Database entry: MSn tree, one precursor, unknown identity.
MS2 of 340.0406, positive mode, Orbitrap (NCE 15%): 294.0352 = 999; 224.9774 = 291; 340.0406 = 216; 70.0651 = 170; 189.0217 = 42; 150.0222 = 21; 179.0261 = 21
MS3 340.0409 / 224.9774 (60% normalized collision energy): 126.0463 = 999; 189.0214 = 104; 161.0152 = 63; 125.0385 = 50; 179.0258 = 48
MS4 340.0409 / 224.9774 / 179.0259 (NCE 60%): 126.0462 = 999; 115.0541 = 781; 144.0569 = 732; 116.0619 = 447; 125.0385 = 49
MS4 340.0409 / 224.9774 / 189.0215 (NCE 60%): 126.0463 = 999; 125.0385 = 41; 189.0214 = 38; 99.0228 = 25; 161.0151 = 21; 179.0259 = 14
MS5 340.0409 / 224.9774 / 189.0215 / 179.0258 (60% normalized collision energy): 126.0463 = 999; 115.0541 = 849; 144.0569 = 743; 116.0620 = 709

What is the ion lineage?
C15H15ClNO4S+, minus C5H9NO2 gives C10H6ClO2S+
1. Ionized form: [M+H]+
2. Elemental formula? C15H14ClNO4S
3. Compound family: Benzenoids > Naphthalenes > Naphthalene sulfonic acids and derivatives
4. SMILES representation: O=C(O)C1CCCN1S(=O)(=O)c1cccc2cccc(Cl)c12
